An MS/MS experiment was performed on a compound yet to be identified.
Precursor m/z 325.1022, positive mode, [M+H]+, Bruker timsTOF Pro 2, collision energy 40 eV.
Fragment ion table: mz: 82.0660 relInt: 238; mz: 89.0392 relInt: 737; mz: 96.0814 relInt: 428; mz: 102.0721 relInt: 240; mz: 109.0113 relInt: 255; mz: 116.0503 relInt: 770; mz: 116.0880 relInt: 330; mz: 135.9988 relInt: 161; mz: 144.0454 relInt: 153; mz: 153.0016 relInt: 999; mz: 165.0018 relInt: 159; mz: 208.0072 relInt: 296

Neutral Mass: 324.0944
Formula: C15H17FN2O3S
Rdbe: 8
Groups: sulfonamide; benzene ring; piperidine
Smiles: c1ccc(-c2ccno2)c(S(=O)(=O)N2CCCC(C)(F)C2)c1
